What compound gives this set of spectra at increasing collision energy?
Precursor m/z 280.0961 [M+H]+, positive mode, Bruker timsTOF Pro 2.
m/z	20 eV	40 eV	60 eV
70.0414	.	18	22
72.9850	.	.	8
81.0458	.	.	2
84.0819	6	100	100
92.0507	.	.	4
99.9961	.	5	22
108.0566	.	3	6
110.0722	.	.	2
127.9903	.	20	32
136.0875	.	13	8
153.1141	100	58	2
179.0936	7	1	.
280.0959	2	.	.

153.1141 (C7H13N4+) dominates at low energy and 84.0819 (C5H10N+) at high energy.
{"fragments": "153.1141 C7H13N4+; 136.0875 C7H10N3+; 127.9903 C5H3ClNO+; 99.9961 C4H3ClN+; 84.0819 C5H10N+; 70.0414 C2H4N3+", "formula": "C12H14ClN5O", "smiles": "O=C(c1cc(Cl)c[nH]1)N1CCCCC1c1nc[nH]n1"}
